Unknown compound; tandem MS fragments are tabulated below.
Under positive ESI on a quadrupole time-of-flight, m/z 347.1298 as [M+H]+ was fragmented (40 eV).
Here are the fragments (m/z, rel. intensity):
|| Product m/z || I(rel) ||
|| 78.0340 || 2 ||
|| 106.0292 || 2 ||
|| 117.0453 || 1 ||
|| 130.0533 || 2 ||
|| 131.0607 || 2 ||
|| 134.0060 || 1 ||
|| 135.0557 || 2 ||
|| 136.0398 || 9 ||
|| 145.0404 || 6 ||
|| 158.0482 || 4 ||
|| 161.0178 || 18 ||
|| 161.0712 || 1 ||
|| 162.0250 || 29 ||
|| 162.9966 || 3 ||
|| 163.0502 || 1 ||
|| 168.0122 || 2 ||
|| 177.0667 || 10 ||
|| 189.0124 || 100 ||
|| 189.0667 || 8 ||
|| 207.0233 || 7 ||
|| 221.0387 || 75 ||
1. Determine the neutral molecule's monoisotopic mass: 346.1212
2. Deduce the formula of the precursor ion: C15H19N6O2S+
3. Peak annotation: 221.0387 C10H9N2O2S+; 207.0233 C9H7N2O2S+; 189.0667 C10H9N2O2+; 189.0124 C9H5N2OS+; 177.0667 C9H9N2O2+; 162.0250 C8H6N2S+; 161.0178 C8H5N2S+; 145.0404 C8H5N2O+
4. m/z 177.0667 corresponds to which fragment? C9H9N2O2+
5. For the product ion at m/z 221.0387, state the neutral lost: C5H10N4
6. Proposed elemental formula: C15H18N6O2S
7. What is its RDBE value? 10
8. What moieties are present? ester, methoxy, thioether, pyridine, imidazole
9. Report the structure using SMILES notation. n12cccc(C(=O)OC)c1nc(CSc1nnnn1CC(C)C)c2
10. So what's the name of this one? methyl 2-({[1-(2-methylpropyl)-1H-1,2,3,4-tetrazol-5-yl]sulfanyl}methyl)imidazo[1,2-a]pyridine-8-carboxylate
